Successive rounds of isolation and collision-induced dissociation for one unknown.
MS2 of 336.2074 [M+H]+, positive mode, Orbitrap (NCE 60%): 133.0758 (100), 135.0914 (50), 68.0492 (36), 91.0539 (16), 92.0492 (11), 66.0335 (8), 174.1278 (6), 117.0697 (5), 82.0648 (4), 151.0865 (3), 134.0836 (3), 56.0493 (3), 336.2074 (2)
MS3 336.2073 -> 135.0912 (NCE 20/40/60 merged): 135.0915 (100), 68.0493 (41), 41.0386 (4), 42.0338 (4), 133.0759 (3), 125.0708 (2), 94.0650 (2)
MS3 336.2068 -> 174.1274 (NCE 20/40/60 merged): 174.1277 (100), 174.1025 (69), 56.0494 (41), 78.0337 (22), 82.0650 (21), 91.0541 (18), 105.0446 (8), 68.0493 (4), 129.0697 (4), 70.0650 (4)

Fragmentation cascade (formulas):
C21H26N3O+ -(C13H15NO)-> C8H11N2+
C21H26N3O+ -(C9H10N2O)-> C12H16N+
formula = C21H25N3O
smiles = Cc1cc(C(=O)N2CCC(Cc3ccccc3)CC2)nc(C2CC2)n1
